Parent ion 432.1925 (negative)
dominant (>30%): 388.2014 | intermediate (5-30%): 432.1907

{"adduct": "[M-H]-", "neutral_mass": "433.2002", "formula": "C25H27N3O4", "fragments": "388.2014 C24H26N3O2-", "rdbe": "14", "smiles": "CCC1(O)C(=O)OCc2c1cc1n(c2=O)Cc2c-1nc1ccccc1c2CCNC(C)C", "name": "Belotecan", "instrument": "Orbitrap ID-X", "collision_energy": "NCE 15%"}
